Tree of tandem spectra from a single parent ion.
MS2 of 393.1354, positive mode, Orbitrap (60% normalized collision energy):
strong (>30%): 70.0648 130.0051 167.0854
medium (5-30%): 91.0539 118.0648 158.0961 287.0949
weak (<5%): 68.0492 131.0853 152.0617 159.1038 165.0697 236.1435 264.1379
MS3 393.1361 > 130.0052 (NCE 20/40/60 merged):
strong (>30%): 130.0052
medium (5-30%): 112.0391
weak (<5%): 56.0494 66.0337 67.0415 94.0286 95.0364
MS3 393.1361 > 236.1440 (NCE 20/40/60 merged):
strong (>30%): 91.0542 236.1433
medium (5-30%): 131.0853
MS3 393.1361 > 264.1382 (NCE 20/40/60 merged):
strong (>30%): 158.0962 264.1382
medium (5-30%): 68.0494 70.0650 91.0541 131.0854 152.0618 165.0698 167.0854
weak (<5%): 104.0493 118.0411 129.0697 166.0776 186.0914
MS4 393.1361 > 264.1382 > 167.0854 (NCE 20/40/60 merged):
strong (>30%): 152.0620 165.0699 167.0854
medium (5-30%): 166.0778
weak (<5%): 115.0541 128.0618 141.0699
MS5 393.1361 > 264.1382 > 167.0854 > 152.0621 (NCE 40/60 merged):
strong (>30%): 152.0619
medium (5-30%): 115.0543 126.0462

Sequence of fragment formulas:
C23H22ClN2O2+ -(C18H17NO)-> C5H5ClNO+
C23H22ClN2O2+ -(C6H4ClNO2)-> C17H18N+
C23H22ClN2O2+ -(C5H4ClNO)-> C18H18NO+ -(C5H7NO)-> C13H11+ -(CH3)-> C12H8+
1. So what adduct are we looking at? [M+H]+
2. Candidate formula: C23H21ClN2O2
3. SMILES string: O=C(C(c1ccccc1)c1ccccc1)N1CCC(Oc2ccncc2Cl)C1
